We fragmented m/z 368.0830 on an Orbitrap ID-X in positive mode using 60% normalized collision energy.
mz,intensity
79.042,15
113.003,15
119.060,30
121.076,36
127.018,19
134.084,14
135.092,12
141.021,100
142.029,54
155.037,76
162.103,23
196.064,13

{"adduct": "[M+H]+", "precursor_ion": "C16H19ClN3O3S+", "formula": "C16H18ClN3O3S", "rdbe": "9", "groups": "methoxy; aniline nitrogen; sulfonamide; benzene ring; pyridine; piperazine; aryl chloride", "smiles": "c1cc(S(=O)(=O)N2CCN(c3ccncc3Cl)CC2)ccc1OC"}
